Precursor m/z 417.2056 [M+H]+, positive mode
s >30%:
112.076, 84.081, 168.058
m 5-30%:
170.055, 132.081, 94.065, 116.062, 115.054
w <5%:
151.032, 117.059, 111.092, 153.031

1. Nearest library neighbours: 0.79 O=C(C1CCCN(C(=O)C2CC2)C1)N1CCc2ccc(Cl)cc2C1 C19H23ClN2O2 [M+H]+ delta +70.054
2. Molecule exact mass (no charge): 416.1979
3. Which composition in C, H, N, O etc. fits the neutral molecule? C22H29ClN4O2
4. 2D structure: CC(C)C(=O)N1CCC(C(=O)NC(C)C(c2ccccc2Cl)n2cccn2)CC1
5. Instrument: Bruker timsTOF Pro 2
6. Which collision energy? 60 eV
7. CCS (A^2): 191.3
